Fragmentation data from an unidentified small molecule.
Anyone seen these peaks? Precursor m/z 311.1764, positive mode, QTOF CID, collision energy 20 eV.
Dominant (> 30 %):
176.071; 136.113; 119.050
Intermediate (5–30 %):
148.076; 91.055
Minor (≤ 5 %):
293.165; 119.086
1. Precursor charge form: [M+H]+
2. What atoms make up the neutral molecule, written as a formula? C19H22N2O2
3. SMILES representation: Cc1ccc(C(=O)NCC(=O)NCCCc2ccccc2)cc1
